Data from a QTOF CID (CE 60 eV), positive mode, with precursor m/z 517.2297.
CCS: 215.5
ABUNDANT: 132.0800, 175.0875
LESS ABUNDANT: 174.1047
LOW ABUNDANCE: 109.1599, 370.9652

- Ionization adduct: [2M+H]+
- Molecular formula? C13H14N4O2
- Determine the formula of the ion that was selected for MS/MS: C26H29N8O4+
- Annotate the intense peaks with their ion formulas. 175.0875 C10H11N2O+, 132.0800 C9H10N+
- Structure, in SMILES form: c12cccc(NCc3noc(C)n3)c1CCNC2=O
